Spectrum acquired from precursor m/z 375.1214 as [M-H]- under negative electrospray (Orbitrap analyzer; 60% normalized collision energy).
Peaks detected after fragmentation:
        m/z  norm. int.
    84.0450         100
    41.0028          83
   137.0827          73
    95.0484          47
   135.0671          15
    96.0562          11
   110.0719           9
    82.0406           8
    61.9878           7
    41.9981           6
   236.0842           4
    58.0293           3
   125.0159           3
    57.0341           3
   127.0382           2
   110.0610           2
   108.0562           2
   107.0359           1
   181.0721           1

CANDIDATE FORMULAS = C10H26FN6O2PS2 (+1.7 ppm), C15H20F3N4O2P (+2.9 ppm), C18H26ClFO3S (+3.1 ppm), C13H17N10O2P (+3.5 ppm), C18H21ClN4O3 (-4.1 ppm); 62 CHNOPSFCl formulas within 5 ppm
FORMULA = C18H21ClN4O3
FRAGMENTS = 137.0827 C6H9N4-, 135.0671 C6H7N4-, 110.0719 C5H8N3-, 96.0562 C4H6N3-, 95.0484 C4H5N3-, 84.0450 C4H6NO-, 82.0406 C3H4N3-, 41.0028 C2HO-
RDBE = 10
NAME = 7-[4-(4-chlorophenyl)-3-methylbutanoyl]-3-methyl-5H,6H,7H,8H-[1,2,4]triazolo[4,3-a]pyrazine-6-carboxylic acid
SMILES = Cc1nnc2n1CC(C(=O)O)N(C(=O)CC(C)Cc1ccc(Cl)cc1)C2
